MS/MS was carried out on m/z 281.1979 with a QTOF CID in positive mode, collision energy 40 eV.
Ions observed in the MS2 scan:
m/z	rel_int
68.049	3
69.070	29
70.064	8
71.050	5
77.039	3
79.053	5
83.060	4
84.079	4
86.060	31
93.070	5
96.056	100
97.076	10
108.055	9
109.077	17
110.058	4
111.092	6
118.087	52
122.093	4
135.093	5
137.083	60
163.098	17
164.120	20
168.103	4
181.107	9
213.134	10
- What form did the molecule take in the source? [M+H]+
- Neutral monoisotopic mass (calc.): 280.1899
- Possible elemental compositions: C14H24N4O2 (+2.5 ppm), C13H29ClN2O2 (-4.0 ppm), C9H25ClN8 (+5.5 ppm), C13H28O6 (+7.3 ppm), C11H28N4O2S (-9.5 ppm); 7 CHNOPSFCl formulas within 10 ppm
- Write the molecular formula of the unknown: C14H24N4O2
- What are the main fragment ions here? 137.083 C6H9N4+; 118.087 C5H12NO2+; 96.056 C4H6N3+; 86.060 C4H8NO+; 69.070 C5H9+
- Top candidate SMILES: C1Cc2nnn(C3CC(C)C3)c2CN1CC(O)COC
